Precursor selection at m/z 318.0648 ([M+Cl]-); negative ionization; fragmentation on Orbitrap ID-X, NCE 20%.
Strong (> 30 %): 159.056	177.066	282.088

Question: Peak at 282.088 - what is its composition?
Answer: C15H12N3O3-
Question: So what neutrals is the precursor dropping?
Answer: ClH (hydrogen chloride) to 282.088
Question: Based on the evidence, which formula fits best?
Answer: C15H13N3O3
Question: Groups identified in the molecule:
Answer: lactam, aniline nitrogen, nitro, benzene ring
Question: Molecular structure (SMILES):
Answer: c1ccc2c(c1)C(=O)N(C)C(c1ccc([N+](=O)[O-])cc1)N2
